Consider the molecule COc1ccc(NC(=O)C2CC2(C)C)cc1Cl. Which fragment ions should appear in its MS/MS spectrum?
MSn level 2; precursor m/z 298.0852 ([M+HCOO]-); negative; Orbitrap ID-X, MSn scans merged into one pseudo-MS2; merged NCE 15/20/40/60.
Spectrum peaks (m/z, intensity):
strong (>30%): 140.999 237.056 252.080
medium (5-30%): 44.998 167.986
weak (<5%): 132.009 156.022
